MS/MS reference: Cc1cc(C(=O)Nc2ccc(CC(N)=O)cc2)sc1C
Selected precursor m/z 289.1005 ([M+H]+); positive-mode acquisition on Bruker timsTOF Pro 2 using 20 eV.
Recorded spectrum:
113.042 6 C6H9S+
139.022 95 C7H7OS+
177.067 3 C9H9N2O2+
244.080 100 C14H14NOS+
246.078 6
272.074 48 C15H14NO2S+
274.072 3
289.101 17 C15H17N2O2S+
Collision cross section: 172.5
